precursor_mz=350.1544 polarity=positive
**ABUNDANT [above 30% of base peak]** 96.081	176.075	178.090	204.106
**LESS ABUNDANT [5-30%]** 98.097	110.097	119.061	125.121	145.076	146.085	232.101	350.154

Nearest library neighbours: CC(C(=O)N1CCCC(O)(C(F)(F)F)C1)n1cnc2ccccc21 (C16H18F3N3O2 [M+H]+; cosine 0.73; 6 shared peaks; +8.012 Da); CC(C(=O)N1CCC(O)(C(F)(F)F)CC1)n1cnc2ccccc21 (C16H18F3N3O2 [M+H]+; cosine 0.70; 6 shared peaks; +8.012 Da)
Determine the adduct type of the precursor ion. [M+H]+
Elemental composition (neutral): C17H23N3O3S
What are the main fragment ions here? 204.106 C9H18NO2S+, 178.090 C7H16NO2S+, 176.075 C7H14NO2S+, 125.121 C8H15N+, 96.081 C6H10N+
Please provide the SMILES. CC(C(=O)N1CCC(CS(C)(=O)=O)CC1)n1cnc2ccccc21
Instrument: Bruker timsTOF Pro 2
CE: 40 eV
CCS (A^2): 172.5
